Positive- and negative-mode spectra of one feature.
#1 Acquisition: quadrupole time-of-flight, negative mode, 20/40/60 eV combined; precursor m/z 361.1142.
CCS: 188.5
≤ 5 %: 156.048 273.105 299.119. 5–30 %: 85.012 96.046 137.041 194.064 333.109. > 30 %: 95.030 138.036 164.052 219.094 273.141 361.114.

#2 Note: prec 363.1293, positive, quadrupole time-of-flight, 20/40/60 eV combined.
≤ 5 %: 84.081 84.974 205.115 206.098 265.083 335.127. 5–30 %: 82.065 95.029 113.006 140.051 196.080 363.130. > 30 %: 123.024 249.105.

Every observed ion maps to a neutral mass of 362.1215 from 361.1142 as [M-H]-; 362.1220 from 363.1293 as [M+H]+.
Question: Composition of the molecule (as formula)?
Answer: C17H19FN4O2S
Question: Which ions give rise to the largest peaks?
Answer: from the [M+H]+ precursor, 206.098 C12H13FNO+, 140.051 C7H7FNO+, 123.024 C7H4FO+, 95.029 C6H4F+, 82.065 C5H8N+
Question: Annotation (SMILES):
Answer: CCc1nnsc1C(=O)N1CCC(NC(=O)c2ccc(F)cc2)CC1
Question: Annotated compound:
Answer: N-[1-(4-ethyl-1,2,3-thiadiazole-5-carbonyl)piperidin-4-yl]-4-fluorobenzamide
